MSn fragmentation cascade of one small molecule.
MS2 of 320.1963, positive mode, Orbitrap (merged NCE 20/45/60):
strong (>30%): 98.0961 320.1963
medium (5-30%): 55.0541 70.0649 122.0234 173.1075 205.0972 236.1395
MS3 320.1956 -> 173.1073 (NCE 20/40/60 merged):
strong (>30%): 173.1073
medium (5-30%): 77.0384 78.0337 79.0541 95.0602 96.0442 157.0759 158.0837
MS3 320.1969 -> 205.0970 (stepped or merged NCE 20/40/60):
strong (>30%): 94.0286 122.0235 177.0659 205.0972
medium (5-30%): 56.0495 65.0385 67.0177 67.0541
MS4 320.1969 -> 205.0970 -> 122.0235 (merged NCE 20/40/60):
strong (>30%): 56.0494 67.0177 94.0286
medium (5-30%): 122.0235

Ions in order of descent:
C17H26N3O3+ -(C6H13NO3)-> C11H13N2+
C17H26N3O3+ -(C6H13NO)-> C11H13N2O2+ -(C5H9N)-> C6H4NO2+
Precursor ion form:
[M+H]+
MolecularFormula:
C17H25N3O3
Identify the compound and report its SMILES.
C(=O)(NC1CCN(C)CC1)c1ccnc(OC2CCOCC2)c1
